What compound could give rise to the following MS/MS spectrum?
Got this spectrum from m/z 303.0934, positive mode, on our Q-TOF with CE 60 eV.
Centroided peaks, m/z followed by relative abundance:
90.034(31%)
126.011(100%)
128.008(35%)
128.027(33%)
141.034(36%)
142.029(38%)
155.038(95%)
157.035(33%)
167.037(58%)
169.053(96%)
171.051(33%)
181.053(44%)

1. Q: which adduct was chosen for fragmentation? [M+H]+
2. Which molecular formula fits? C13H19ClN2O2S
3. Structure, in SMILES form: Cc1ccnc(N2CCCC(CS(C)(=O)=O)C2)c1Cl
